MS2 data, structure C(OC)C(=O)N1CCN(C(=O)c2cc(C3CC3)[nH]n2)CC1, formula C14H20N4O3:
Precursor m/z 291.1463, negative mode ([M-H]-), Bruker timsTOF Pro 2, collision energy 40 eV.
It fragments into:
strong (>30%): 107.062 176.085 66.035
weak (<5%): 88.042 132.057 131.050 219.123 150.077 133.061
